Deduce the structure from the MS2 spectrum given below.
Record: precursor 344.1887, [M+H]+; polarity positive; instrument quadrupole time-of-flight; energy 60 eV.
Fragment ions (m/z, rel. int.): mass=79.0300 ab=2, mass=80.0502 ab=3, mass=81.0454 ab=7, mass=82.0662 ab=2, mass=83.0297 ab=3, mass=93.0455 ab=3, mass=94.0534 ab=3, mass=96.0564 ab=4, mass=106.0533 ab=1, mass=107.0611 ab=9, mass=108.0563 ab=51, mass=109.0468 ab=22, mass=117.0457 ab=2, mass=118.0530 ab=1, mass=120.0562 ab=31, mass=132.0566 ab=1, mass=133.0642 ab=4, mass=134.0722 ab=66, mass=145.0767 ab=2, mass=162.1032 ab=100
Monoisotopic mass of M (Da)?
343.1808
Elemental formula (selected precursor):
C18H23FN5O+
What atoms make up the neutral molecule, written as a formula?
C18H22FN5O
Anyone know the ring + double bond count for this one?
10
Which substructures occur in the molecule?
aniline nitrogen; urea; benzene ring; piperidine; aryl fluoride
Proposed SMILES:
CN(C(=O)NCc1cccc(F)c1)C1CCCN(c2cccnn2)C1
